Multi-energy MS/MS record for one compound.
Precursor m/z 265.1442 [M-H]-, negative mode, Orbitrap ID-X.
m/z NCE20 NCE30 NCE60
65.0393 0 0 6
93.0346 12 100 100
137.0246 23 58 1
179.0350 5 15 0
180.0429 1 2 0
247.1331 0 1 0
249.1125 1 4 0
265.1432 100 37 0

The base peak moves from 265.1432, C15H21O4-, at the lowest energy to 93.0346, C6H5O-, at the highest.
Formula: C15H22O4
Name: S-Sydonic acid
Smiles: CC(C)CCCC(C)(O)c1ccc(C(=O)O)cc1O
Main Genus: Aspergillus
